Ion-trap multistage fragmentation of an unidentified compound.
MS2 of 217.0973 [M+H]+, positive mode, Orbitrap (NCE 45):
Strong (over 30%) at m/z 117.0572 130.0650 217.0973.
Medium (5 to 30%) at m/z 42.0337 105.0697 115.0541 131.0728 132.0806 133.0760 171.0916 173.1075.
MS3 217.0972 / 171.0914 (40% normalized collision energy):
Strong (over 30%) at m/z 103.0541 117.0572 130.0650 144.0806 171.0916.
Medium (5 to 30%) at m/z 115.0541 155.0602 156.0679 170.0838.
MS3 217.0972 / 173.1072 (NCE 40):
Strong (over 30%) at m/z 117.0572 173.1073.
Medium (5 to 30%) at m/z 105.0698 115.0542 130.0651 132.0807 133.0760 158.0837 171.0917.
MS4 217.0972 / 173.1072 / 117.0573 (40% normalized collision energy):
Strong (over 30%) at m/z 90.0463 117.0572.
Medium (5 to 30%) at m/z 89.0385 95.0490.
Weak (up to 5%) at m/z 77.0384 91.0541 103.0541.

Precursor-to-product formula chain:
C12H13N2O2+, minus CH2O2 gives C11H11N2+
C12H13N2O2+, minus CO2 gives C11H13N2+
Q: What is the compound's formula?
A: C12H12N2O2
Q: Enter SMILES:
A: Cc1cc(C)n(-c2ccc(C(=O)O)cc2)n1
